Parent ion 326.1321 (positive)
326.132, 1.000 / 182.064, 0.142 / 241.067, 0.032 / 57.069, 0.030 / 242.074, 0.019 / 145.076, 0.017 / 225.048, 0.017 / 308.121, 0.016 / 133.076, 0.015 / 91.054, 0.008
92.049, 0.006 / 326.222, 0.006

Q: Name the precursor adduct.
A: [M+H]+
Q: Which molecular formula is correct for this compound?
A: C18H19N3OS
Q: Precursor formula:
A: C18H20N3OS+
Q: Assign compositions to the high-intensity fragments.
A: 57.069 C4H9+
Q: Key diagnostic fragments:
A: 57.069 = butyl cation
Q: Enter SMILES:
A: s1c(N(Cc2ccccn2)C(=O)C(C)(C)C)nc2ccccc12
Q: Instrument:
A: Orbitrap ID-X
Q: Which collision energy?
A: NCE 20
